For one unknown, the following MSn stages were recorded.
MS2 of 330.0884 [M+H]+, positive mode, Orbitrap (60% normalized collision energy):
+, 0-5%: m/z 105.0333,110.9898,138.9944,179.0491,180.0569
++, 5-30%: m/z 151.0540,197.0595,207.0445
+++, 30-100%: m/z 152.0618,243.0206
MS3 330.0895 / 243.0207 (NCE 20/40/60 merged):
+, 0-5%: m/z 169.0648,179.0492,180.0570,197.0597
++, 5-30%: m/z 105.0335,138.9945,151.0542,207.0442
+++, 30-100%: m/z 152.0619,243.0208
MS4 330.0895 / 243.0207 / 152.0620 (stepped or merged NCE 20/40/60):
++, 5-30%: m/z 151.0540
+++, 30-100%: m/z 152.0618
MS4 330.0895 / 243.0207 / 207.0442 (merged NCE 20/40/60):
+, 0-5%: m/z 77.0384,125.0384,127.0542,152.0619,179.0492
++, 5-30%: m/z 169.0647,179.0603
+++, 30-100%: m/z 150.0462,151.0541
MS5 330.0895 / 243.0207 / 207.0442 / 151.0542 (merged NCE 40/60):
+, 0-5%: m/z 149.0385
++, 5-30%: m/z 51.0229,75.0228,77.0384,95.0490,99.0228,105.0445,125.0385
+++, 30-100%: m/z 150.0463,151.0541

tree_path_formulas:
C18H17ClNO3+, minus C4H9NO gives C14H8ClO2+, minus C2ClO2 gives C12H8+
C18H17ClNO3+, minus C4H9NO gives C14H8ClO2+, minus ClH gives C14H7O2+, minus C2O2 gives C12H7+
Question: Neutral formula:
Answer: C18H16ClNO3
Question: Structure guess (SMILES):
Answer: O=C(c1ccc(Cl)cc1)c1ccccc1C(=O)N1CCOCC1
